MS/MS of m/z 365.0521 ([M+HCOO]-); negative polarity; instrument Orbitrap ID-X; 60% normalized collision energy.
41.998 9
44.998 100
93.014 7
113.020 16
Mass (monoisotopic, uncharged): 320.0543
What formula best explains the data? C14H10F2N4OS
Signature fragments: 41.998 = cyanate
What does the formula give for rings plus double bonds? 11
Annotation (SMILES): c1ccc(F)c(C(=O)NCc2cn(-c3ccsc3)nn2)c1F
